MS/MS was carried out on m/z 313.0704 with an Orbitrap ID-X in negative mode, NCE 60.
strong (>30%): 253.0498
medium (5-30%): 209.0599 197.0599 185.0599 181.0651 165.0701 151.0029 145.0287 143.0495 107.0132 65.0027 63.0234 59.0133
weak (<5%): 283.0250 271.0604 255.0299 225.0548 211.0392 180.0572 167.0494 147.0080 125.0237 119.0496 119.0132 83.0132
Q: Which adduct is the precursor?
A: [M-H]-
Q: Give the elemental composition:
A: C17H14O6
Q: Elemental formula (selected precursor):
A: C17H13O6-
Q: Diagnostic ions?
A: 59.0133 = acetate or sugar cross-ring ion
Q: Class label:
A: Phenylpropanoids and polyketides > Flavonoids
Q: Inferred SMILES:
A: CC(=O)OC1C(=O)c2c(O)cc(O)cc2OC1c1ccccc1
Q: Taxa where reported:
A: Populus yunnanensis, Populus tristis and others
